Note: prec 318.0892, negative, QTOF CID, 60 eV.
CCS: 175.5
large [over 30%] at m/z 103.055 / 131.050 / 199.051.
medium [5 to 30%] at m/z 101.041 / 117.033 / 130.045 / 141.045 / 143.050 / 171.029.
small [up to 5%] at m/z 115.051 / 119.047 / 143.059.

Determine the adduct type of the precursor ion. [M-H]-. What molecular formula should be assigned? C18H13N3O3. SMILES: Cc1c(C(=O)Nc2nonc2-c2ccccc2)oc2ccccc12.
